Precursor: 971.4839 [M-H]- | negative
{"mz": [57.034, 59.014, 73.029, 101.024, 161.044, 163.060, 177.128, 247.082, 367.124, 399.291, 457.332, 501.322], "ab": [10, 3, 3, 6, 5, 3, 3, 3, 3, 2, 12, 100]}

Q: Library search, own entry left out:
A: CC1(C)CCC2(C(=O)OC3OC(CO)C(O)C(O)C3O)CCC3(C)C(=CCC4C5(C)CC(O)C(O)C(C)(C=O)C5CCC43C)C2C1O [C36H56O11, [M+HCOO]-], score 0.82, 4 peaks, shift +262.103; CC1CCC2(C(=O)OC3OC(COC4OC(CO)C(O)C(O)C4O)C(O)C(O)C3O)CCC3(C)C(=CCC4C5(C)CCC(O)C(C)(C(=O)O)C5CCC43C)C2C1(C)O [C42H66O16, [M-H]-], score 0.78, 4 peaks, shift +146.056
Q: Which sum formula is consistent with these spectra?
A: C48H76O20
Q: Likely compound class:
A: Steroids and steroid derivatives
Q: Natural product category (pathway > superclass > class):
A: Terpenoids / Triterpenoids / Lupane triterpenoids
Q: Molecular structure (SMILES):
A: C=C(C)C1CCC2(C(=O)OC3OC(COC4OC(CO)C(OC5OC(C)C(O)C(O)C5O)C(O)C4O)C(O)C(O)C3O)CCC3(C)C(CC(O)C4C5(C)C(CC(=O)O)OC(C)(C)C5CCC43C)C12
Q: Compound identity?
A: Isochiisanoside
Q: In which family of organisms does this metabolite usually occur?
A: Araliaceae
Q: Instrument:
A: Orbitrap ID-X, MSn scans merged into one pseudo-MS2
Q: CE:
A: stepped or merged NCE 20/30/40/60
